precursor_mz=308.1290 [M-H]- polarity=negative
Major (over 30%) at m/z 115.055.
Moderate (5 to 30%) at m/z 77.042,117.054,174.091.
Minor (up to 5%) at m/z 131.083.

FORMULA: C19H19NO3
FRAGMENTS: 174.091 C11H12NO-, 115.055 C9H7-
SMILES: C(C(=O)NCc1cccc(C(=O)O)c1)C1CCc2ccccc21
INSTRUMENT: Bruker timsTOF Pro 2
COLLISION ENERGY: 60 eV
CCS: 175.3
